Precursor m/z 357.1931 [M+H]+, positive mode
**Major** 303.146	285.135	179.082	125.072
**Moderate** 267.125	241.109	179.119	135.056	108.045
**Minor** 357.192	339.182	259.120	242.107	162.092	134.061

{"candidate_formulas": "C12H30ClN6O2P (+0.5 ppm), C18H32Cl2F2 (+2.6 ppm), C19H24N4O3 (+2.8 ppm), C17H21FN8 (-4.2 ppm); 49 CHNOPSFCl formulas within 10 ppm", "formula": "C19H24N4O3", "fragments": "303.146 C15H19N4O3+, 285.135 C15H17N4O2+, 267.125 C15H15N4O+, 241.109 C13H13N4O+, 179.082 C9H11N2O2+, 135.056 C7H7N2O+, 125.072 C6H9N2O+, 108.045 C6H6NO+", "rdbe": "10", "groups": "amide; pyridine; pyrazole", "smiles": "O=C(NCc1cc(OC2CCC2)ccn1)c1n[nH]c2c1CC(C)OC2C", "name": "rac-(5R,7S)-N-[(4-cyclobutoxypyridin-2-yl)methyl]-5,7-dimethyl-1H,4H,5H,7H-pyrano[3,4-c]pyrazole-3-carboxamide", "instrument": "Bruker timsTOF Pro 2", "collision_energy": "40 eV", "ccs": "196.6"}
